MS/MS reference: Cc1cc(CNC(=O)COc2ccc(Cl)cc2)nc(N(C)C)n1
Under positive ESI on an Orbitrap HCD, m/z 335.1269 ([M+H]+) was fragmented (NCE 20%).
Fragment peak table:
165.1137 (3) [C8H13N4+] 167.1292 (2) [C8H15N4+] 208.1321 (8) 335.1272 (100) [C16H20ClN4O2+]
